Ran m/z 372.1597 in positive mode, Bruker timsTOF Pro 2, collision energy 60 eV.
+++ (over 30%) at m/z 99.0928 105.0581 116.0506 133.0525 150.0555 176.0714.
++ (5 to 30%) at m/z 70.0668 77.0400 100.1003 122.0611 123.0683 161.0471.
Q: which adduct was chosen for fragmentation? [M+H]+. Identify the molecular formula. C16H25N3O5S. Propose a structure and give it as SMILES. COc1ccc(S(=O)(=O)N2CCN(C)CC2)cc1NC(=O)C(C)OC.
